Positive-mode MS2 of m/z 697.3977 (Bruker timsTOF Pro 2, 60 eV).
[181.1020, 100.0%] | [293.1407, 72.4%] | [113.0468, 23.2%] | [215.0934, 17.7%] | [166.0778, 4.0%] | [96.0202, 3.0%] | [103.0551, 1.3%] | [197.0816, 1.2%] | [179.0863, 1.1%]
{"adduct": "[2M+H]+", "formula": "C21H24N4O", "precursor_ion": "C42H49N8O2+", "rdbe": "12", "smiles": "CC(C)(C)n1cnc(C(=O)NCC(c2ccccc2)c2ccccc2)n1"}
